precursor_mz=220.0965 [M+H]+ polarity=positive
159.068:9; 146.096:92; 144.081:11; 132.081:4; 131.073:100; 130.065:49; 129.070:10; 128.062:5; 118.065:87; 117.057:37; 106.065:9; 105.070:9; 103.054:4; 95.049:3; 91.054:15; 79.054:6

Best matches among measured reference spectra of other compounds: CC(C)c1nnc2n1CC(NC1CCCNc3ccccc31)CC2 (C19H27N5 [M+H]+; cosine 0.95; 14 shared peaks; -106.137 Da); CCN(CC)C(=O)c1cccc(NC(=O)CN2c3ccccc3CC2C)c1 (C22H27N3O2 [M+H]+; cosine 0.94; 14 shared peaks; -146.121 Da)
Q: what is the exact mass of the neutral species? 219.0895
What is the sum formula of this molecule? C12H13NO3
What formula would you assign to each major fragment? 146.096 C10H12N+, 131.073 C9H9N+, 130.065 C9H8N+, 118.065 C8H8N+, 117.057 C8H7N+
Class-specific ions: 91.054 = benzyl/tropylium
Functional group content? carboxylic acid; lactam; benzene ring
Molecular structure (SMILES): c1ccc2c(c1)N(CC(=O)O)C(=O)CCC2
Instrument: Orbitrap ID-X
Which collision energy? 60% (normalized)
